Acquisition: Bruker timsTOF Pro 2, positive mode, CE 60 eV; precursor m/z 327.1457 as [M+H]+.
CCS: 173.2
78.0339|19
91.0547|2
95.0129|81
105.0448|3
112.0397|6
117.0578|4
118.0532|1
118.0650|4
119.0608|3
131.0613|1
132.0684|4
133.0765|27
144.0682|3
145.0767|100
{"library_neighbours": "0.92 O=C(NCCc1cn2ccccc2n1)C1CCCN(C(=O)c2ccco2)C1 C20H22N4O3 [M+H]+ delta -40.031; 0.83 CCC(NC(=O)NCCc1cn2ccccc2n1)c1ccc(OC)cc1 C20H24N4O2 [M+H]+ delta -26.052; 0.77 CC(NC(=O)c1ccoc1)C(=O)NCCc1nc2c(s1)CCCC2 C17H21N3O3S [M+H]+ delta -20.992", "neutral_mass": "326.1379", "candidate_formulas": "C12H21F3N4OS (-1.2 ppm), C17H18N4O3 (+1.6 ppm), C7H19ClF4N8 (+8.2 ppm), C14H28ClO4P (-9.0 ppm); 46 CHNOPSFCl formulas within 10 ppm", "formula": "C17H18N4O3", "name": "3-[(furan-2-yl)formamido]-N-(2-{imidazo[1,2-a]pyridin-2-yl}ethyl)propanamide", "smiles": "c1c(CCNC(=O)CCNC(=O)c2ccco2)nc2ccccn12"}
